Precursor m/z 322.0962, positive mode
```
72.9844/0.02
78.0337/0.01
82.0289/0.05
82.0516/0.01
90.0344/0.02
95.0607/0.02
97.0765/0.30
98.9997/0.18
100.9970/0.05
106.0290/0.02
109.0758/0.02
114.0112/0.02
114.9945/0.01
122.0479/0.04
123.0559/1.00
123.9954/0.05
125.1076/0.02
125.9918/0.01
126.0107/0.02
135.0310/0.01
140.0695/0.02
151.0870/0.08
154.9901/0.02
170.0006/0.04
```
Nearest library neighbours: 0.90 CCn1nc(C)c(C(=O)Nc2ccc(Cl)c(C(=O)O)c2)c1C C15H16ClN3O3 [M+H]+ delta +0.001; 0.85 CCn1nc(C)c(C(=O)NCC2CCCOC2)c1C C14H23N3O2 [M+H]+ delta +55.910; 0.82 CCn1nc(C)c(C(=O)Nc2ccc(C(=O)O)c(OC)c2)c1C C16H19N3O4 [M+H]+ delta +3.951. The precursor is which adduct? [M+H]+. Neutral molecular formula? C15H16ClN3O3. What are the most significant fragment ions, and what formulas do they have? 170.0006 C7H5ClNO2+; 151.0870 C8H11N2O+; 123.9954 C6H3ClN+; 123.0559 C6H7N2O+; 97.0765 C5H9N2+. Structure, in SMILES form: CCn1nc(C)c(C(=O)Nc2cc(Cl)cc(C(=O)O)c2)c1C. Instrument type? Bruker timsTOF Pro 2. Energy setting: 60 eV. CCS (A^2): 175.7.
